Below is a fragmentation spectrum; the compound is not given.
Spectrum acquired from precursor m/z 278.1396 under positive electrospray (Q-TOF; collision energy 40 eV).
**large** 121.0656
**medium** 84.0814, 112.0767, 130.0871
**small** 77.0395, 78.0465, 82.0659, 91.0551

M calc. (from [M+H]+): 278.1396 - 1.0073 = 277.1323 Da
The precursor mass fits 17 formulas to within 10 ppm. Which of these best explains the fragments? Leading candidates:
C8H19N7O2S +0.8 ppm, 100%
C15H19NO4 +3.3 ppm, 100%
C13H16FN5O -5.6 ppm, 100%
Result: C15H19NO4 (+3.3 ppm, RDBE 7). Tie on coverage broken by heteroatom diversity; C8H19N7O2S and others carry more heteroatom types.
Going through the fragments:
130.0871 C6H12NO2+, loss of C9H8O2
121.0656 C8H9O+, loss of C7H11NO3; methoxybenzyl
112.0767 C6H10NO+, loss of C9H10O3
91.0551 C7H7+, loss of C8H13NO4; benzyl/tropylium
84.0814 C5H10N+, loss of C10H10O4
77.0395 C6H5+, loss of C9H15NO4; phenyl
Observed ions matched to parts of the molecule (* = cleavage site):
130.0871 *N1CCC(C)(C(=O)O)C1
121.0656 *Cc1ccc(OC)cc1
91.0551 *Cc1ccc(*)cc1
84.0814 *N1CCC(*)(C)C1
Assigned: 1-[2-(4-methoxyphenyl)acetyl]-3-methylpyrrolidine-3-carboxylic acid / C15H19NO4 / COc1ccc(CC(=O)N2CCC(C)(C(=O)O)C2)cc1
